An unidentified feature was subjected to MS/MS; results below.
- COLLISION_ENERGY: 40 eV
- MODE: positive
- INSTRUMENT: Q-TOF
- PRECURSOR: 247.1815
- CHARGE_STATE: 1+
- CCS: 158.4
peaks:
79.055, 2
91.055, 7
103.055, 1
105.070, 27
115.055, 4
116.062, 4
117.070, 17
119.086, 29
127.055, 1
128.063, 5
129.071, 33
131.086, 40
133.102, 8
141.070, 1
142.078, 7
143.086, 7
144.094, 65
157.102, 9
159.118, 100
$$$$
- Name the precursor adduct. [M+H]+
- What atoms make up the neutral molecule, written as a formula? C15H22N2O
- Predicted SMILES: Cc1ccc(C)c(C2CCCN2C(=O)C(C)N)c1
